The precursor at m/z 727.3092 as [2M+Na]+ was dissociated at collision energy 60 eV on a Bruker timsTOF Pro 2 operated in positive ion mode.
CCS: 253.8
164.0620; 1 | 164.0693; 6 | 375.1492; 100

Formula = C18H22F2N2O3
Smiles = CC(=O)N1CCCC(O)(C(=O)NCC2(c3ccc(F)cc3F)CC2)C1
